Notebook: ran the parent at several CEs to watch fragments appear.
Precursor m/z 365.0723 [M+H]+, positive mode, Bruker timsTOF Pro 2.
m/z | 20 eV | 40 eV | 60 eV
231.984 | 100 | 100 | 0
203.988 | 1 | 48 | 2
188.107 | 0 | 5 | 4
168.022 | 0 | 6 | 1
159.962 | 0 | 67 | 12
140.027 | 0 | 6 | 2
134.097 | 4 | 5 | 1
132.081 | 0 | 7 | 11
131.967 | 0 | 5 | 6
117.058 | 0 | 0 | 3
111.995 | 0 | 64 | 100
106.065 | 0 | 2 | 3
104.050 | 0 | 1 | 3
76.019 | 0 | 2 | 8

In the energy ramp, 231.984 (C8H7ClNO3S+) starts as the base peak and 111.995 (C5H3ClN+) ends as it.
Question: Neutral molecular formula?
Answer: C17H17ClN2O3S
Question: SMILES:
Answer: CC(C(=O)N1CCCc2ccccc21)S(=O)(=O)c1ncccc1Cl
